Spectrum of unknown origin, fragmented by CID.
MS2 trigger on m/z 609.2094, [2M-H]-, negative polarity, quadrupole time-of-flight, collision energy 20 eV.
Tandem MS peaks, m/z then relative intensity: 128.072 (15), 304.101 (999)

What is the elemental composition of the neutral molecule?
C16H19NO3S
Which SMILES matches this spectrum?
O=C(O)C1CCCN(C(=O)C2SCCc3ccccc32)C1
